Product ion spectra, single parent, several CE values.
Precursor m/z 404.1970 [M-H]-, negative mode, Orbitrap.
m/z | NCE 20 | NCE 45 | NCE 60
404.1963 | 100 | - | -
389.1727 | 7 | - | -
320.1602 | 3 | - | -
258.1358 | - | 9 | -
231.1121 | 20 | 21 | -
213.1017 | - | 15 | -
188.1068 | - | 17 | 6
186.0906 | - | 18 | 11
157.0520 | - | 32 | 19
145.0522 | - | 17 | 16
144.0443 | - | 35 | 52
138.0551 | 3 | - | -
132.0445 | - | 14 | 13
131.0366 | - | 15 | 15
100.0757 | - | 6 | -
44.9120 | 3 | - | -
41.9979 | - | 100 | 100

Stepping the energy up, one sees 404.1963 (C24H26N3O3-) lose its lead to 41.9979 (CNO-).
fragments	231.1121 C13H15N2O2-; 213.1017 C13H13N2O-; 188.1068 C12H14NO-; 186.0906 C12H12NO-; 157.0520 C10H7NO-; 145.0522 C9H7NO-; 144.0443 C9H6NO-; 132.0445 C8H6NO-
formula	C24H27N3O3
name	EiM08-27874
smiles	COc1ccc2[nH]cc(CCNC(=O)C(C(C)C)N3Cc4ccccc4C3=O)c2c1
